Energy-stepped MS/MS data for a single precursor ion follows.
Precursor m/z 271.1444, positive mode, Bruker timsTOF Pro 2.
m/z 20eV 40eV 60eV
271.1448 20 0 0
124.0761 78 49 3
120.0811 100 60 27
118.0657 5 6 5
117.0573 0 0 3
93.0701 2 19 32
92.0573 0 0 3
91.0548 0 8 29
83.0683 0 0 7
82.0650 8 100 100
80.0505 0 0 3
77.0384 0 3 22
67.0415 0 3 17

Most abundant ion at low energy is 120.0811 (C8H10N+); at high energy it is 82.0650 (C5H8N+).
Which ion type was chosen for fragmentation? [M+H-H2O]+. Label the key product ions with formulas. 124.0761 C7H10NO+; 120.0811 C8H10N+; 93.0701 C7H9+; 91.0548 C7H7+; 82.0650 C5H8N+; 77.0384 C6H5+; 67.0415 C4H5N+. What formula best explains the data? C16H20N2O3. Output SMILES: Cc1noc(C)c1C(C)C(=O)NCc1ccccc1CO. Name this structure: 2-(3,5-dimethyl-1,2-oxazol-4-yl)-N-{[2-(hydroxymethyl)phenyl]methyl}propanamide.
